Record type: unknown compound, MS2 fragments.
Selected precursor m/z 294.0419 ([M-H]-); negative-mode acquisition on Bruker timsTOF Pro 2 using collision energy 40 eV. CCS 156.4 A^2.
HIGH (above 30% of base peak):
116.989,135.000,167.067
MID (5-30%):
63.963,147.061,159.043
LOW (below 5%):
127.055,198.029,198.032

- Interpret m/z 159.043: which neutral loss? C3H5NO3S
- Determine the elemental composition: C11H12F3NO3S
- SMILES: CC(C(N)=O)S(=O)(=O)Cc1cccc(C(F)(F)F)c1
